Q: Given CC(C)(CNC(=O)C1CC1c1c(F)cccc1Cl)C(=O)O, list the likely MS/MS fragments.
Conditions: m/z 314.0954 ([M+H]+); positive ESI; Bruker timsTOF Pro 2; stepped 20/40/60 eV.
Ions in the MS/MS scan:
197.017:999 134.053:788 133.046:577 296.085:554 268.091:473 143.007:394 162.048:255 169.022:242 149.016:60 314.095:26 226.043:25 100.076:24 107.030:23 161.041:22
